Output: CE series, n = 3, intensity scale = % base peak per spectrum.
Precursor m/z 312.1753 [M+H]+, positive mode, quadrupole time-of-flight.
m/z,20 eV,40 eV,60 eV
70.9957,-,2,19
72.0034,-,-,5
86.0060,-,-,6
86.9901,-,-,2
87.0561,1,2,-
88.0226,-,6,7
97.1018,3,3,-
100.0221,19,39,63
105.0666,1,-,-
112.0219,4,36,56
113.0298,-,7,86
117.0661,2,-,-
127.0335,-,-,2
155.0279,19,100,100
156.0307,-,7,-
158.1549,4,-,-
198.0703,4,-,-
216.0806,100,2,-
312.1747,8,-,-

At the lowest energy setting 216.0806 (C8H14N3O2S+) is the base peak; at the highest, 155.0279 (C6H7N2OS+) is.
Question: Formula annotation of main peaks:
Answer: 216.0806 C8H14N3O2S+; 155.0279 C6H7N2OS+; 113.0298 C5H7NS+; 112.0219 C5H6NS+; 100.0221 C4H6NS+
Question: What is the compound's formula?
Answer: C15H25N3O2S
Question: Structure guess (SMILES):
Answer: Cc1ncc(CNC(=O)NCCOC2CCCCC2C)s1
